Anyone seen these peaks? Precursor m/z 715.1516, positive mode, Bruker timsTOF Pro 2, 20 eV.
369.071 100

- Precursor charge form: [2M+Na]+
- Which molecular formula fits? C17H18N2O2S2
- Any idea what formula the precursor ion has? C34H36N4NaO4S4+
